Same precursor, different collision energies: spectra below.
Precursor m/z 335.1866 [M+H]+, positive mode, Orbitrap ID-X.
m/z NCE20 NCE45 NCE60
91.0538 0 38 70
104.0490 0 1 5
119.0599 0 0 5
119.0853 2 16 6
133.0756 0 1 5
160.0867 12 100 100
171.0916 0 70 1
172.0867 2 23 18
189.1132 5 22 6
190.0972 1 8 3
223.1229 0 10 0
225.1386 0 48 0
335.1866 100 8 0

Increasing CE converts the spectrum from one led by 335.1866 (C20H23N4O+) to one led by 160.0867 (C9H10N3+).
From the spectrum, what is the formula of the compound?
C20H22N4O
Predicted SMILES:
CCC(C(=O)N1CCc2c(cnc3cc(C)nn23)C1)c1ccccc1
